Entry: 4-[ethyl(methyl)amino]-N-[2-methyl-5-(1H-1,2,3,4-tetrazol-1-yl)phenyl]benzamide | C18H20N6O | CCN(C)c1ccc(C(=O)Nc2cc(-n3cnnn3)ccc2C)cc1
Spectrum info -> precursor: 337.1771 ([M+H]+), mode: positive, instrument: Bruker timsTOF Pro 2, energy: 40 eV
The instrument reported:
77.0386 (3, C6H5+), 79.0543 (4, C6H7+), 91.0543 (2, C7H7+), 105.0576 (2, C7H7N+), 106.0656 (10, C7H8N+), 118.0655 (3, C8H8N+), 119.0731 (6, C8H9N+), 131.0608 (2, C8H7N2+), 134.0605 (32, C8H8NO+), 134.0971 (11, C9H12N+), 136.1125 (4, C9H14N+), 148.0763 (6, C9H10NO+), 162.0920 (100, C10H12NO+)
